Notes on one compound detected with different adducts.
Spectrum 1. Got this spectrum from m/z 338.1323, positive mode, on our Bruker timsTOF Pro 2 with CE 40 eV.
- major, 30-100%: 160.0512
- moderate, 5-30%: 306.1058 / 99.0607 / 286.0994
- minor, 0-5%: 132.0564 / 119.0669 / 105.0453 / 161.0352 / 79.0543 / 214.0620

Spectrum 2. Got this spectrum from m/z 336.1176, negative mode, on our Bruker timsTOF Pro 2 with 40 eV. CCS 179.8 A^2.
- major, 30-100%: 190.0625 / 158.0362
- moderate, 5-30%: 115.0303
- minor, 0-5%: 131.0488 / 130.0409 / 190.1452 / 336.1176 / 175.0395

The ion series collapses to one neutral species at 337.1250 from 338.1323 as [M+H]+; 337.1249 from 336.1176 as [M-H]-.
Formula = C16H17F2N3O3
Fragments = from the [M-H]- precursor, 190.0625 C9H8N3O2-; 158.0362 C8H4N3O-; 115.0303 C7H3N2-
Smiles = COC(=O)c1cccc2[nH]c(NC(=O)C3CCC(F)(F)CC3)nc12
